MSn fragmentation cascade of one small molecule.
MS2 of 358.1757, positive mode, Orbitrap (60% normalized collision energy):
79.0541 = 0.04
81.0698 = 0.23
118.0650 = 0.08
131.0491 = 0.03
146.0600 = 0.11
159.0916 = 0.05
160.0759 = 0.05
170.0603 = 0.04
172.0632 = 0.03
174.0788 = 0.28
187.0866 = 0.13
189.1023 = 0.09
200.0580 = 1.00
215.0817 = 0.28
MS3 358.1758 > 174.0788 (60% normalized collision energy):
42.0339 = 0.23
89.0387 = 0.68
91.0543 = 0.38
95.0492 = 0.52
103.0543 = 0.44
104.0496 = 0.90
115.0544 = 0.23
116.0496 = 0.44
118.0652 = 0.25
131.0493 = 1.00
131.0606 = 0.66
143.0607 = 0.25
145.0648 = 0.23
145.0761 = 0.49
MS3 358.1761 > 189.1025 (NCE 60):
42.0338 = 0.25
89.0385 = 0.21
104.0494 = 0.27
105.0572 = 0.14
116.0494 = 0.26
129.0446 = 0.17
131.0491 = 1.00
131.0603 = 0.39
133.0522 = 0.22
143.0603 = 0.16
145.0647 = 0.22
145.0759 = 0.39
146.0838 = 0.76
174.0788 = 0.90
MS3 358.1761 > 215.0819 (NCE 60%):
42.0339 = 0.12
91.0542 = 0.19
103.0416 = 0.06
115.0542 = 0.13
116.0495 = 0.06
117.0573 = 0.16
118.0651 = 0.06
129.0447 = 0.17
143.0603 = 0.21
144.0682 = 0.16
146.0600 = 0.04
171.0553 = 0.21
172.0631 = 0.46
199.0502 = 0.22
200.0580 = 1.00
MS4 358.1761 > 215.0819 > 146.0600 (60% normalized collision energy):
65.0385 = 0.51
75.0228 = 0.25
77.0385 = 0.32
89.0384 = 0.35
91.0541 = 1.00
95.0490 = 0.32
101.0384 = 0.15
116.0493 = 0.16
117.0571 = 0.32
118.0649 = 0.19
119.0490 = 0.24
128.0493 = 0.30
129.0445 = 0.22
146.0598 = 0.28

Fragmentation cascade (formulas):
C19H24N3O4+ -(C9H14NO3)-> C10H10N2O+
C19H24N3O4+ -(C8H11NO3)-> C11H13N2O+
C19H24N3O4+ -(C7H13NO2)-> C12H11N2O2+
ADDUCT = [M+H]+
FORMULA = C19H23N3O4
SMILES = COc1ccccc1-c1nn(C)cc1C(=O)NC1CCC(C(=O)O)CC1
